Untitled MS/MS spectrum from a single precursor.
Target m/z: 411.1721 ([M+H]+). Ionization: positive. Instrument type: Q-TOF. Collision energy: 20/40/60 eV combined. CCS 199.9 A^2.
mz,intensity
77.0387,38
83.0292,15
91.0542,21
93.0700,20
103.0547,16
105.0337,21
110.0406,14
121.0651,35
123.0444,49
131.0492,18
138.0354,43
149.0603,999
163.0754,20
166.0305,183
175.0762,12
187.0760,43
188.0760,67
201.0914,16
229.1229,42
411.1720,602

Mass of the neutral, [M+H]+ basis: 411.1721 - 1.0073 = 410.1648 Da
Elemental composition C23H23FN2O4 (+1.6 ppm, RDBE 13), picked from 148 formulas within 10 ppm.
Can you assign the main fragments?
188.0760 C11H9FN2+, loss of C12H15O4
166.0305 C8H5FNO2+, loss of C15H19NO2
138.0354 C7H5FNO+, loss of C16H19NO3
123.0444 C7H7O2+, loss of C16H17FN2O2
121.0651 C8H9O+, loss of C15H15FN2O3
77.0387 C6H5+, loss of C17H19FN2O4; phenyl
Possible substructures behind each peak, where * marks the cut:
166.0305 *C(=O)c1cc(C(N)=O)ccc1F
138.0354 *c1cc(C(N)=O)ccc1F
In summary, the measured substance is NC(=O)c1ccc(F)c(C(=O)N2Cc3cc4c(cc3C3(CCCC3)C2)OCCO4)c1, of composition C23H23FN2O4.
